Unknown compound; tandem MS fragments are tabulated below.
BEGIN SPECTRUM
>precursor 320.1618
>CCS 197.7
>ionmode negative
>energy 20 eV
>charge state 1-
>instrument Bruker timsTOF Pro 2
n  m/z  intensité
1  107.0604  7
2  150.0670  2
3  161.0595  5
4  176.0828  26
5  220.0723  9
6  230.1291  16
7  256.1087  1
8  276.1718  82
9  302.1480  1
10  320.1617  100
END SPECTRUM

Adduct [M-H]- -> M = 320.1618 + 1.0073 = 321.1691 Da
Elemental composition C16H23N3O4 (+0.7 ppm, RDBE 7), picked from 26 formulas within 10 ppm.
Sub-formulas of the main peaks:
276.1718 C15H22N3O2-, loss of carbon dioxide (CO2)
230.1291 C13H16N3O-, loss of C3H6O3
220.0723 C10H10N3O3-, loss of C6H12O
176.0828 C9H10N3O-, loss of C7H12O3
107.0604 C6H7N2-, loss of C10H15NO4
Fragment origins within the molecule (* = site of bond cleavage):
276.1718 *C1(NC(=O)c2cc(C3CC3)[nH]n2)CC(OCC)C1(C)C
230.1291 *C1CC(*)(NC(=O)c2cc(C3CC3)[nH]n2)C1(C)C
220.0723 *CC(*)(NC(=O)c1cc(C2CC2)[nH]n1)C(=O)O
107.0604 *c1cc(C2CC2)[nH]n1
The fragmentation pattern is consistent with c1(C(=O)NC2(C(=O)O)CC(OCC)C2(C)C)cc(C2CC2)[nH]n1, formula C16H23N3O4.
The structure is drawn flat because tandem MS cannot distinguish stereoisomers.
